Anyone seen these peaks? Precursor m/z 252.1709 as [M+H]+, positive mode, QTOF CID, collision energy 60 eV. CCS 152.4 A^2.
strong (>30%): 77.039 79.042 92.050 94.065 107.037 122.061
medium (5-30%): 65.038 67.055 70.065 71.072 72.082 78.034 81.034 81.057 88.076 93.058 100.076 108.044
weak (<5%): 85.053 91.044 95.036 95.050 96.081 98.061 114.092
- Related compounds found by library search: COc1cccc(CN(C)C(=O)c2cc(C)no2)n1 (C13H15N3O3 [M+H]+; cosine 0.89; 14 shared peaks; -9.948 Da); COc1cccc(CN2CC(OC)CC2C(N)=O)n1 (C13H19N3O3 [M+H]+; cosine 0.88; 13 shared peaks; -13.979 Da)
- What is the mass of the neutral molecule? 251.1634
- Formula: C13H21N3O2
- Fragment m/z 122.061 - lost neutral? C6H14N2O
- Proposed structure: COc1cccc(CNCC2CN(C)CCO2)n1
